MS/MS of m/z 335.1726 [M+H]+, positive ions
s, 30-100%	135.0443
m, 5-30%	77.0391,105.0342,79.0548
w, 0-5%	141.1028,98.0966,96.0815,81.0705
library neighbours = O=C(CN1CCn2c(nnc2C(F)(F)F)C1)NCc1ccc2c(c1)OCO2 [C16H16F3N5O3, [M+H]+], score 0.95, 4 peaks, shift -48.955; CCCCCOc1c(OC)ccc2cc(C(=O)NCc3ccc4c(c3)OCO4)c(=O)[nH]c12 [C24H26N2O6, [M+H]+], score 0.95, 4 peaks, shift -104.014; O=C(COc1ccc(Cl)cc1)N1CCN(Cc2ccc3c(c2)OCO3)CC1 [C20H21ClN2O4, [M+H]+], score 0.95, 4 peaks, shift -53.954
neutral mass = 334.1641
candidate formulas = C9H19F5N8 (+0.1 ppm), C13H23FN4O5 (+0.2 ppm), C16H22N4O4 (+3.6 ppm), C16H30O3S2 (+5.0 ppm), C11H23ClN8O2 (+6.2 ppm); 36 CHNOPSFCl formulas within 10 ppm
formula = C16H22N4O4
fragments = 141.1028 C7H13N2O+, 135.0443 C8H7O2+, 105.0342 C7H5O+, 79.0548 C6H7+, 77.0391 C6H5+
smiles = C(N)(=O)NCC1CCCN(C(=O)NCc2ccc3c(c2)OCO3)C1
instrument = Bruker timsTOF Pro 2
collision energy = 60 eV
